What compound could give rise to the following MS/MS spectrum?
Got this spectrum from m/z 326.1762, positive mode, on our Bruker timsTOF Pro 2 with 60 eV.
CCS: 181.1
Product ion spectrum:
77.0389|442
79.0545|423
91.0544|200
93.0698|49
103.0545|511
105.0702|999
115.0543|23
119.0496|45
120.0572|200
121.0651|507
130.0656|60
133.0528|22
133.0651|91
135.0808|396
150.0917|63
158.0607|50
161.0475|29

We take [M+H]+, so the intact neutral weighs 326.1762 - 1.0073 = 325.1689 Da.
Note: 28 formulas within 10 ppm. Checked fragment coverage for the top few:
C20H23NO3 +3.5 ppm, 100%
C14H24N5O2P +6.6 ppm, 100%
C13H20FN7O2 +8.2 ppm, 100%
Coverage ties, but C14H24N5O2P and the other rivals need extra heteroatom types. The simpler C20H23NO3 is right (+3.5 ppm; RDBE 10).
Annotated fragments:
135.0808 C9H11O+, loss of C11H13NO2
133.0651 C9H9O+, loss of C11H15NO2
121.0651 C8H9O+, loss of C12H15NO2
120.0572 C8H8O+, loss of C12H16NO2
105.0702 C8H9+, loss of C12H15NO3
103.0545 C8H7+, loss of C12H17NO3
91.0544 C7H7+, loss of C13H17NO3; benzyl/tropylium
79.0545 C6H7+, loss of C14H17NO3
77.0389 C6H5+, loss of C14H19NO3; phenyl
Bond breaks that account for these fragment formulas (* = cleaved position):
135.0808 *C(C)c1cccc(OC)c1
133.0651 *C(C)c1cccc(OC)c1
105.0702 *c1cccc(C(*)C)c1
103.0545 *c1cccc(C(*)C)c1
Candidate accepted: COc1cccc(C(C)CC(=O)N2CCc3ccc(O)cc3C2)c1, C20H23NO3.
